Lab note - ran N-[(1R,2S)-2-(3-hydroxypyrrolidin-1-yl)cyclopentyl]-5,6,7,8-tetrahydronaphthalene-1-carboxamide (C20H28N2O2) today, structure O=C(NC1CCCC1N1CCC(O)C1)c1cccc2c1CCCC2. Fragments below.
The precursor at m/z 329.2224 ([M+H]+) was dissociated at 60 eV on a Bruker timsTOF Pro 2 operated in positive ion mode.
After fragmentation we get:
67.0539 0.04 = C5H7+
91.0542 1.00 = C7H7+
115.0543 0.05 = C9H7+
116.0621 0.12 = C9H8+
129.0699 0.12 = C10H9+
131.0857 0.83 = C10H11+
133.1015 0.06 = C10H13+
159.0809 0.27 = C11H11O+
176.1068 0.03 = C11H14NO+
Ion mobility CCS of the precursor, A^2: 185.6
